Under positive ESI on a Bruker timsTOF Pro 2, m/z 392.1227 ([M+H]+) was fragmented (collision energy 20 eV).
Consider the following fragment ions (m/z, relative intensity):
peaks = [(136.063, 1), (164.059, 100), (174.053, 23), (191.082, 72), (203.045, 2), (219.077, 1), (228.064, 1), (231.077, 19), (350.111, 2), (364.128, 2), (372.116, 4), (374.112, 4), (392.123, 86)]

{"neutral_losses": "H2O (water) to 374.112, FH (hydrogen fluoride) to 372.116", "formula": "C19H16F3N3O3", "smiles": "O=C1COc2cc(NC3CCN(c4ccc(C(F)(F)F)cc4)C3=O)ccc2N1"}
